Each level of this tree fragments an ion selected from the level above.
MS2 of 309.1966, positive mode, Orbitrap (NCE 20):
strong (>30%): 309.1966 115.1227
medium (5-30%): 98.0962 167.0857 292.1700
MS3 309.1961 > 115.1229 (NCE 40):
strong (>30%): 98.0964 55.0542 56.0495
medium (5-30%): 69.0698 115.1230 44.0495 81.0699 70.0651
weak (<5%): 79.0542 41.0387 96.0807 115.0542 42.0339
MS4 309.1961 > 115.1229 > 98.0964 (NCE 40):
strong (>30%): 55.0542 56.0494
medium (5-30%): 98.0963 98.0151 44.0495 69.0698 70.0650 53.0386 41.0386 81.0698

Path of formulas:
C20H25N2O+ -(C14H10O)-> C6H15N2+ -(H3N)-> C6H12N+
{"adduct": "[M+H]+", "formula": "C20H24N2O", "smiles": "C1(CN)CC(C)N(C(=O)Cc2ccc(-c3ccccc3)cc2)C1"}
